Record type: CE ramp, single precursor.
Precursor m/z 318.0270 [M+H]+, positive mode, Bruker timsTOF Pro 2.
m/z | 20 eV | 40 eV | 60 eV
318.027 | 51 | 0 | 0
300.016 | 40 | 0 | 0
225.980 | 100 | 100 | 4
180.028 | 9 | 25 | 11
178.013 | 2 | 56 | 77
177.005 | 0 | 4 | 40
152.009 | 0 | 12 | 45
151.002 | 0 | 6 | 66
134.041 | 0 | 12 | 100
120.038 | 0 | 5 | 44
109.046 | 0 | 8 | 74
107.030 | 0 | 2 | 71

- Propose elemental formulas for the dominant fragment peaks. 300.016 C12H11FNO3S2+; 225.980 C9H5FNOS2+; 180.028 C9H7FNS+; 178.013 C9H5FNS+; 109.046 C7H6F+
- Molecular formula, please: C12H12FNO4S2
- Any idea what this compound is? 3-{[4-(4-fluorophenyl)-1,3-thiazol-2-yl]sulfonyl}propane-1,2-diol
- 2D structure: O=S(=O)(CC(O)CO)c1nc(-c2ccc(F)cc2)cs1
